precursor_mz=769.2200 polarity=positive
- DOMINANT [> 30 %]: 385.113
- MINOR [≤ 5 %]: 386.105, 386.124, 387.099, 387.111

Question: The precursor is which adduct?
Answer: [2M+H]+
Question: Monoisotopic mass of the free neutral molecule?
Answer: 384.1056
Question: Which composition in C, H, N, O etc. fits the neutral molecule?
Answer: C19H17FN4O2S
Question: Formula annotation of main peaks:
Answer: 385.113 C19H18FN4O2S+
Question: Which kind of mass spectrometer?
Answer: Bruker timsTOF Pro 2
Question: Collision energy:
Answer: 20 eV
Question: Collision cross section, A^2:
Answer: 275.6
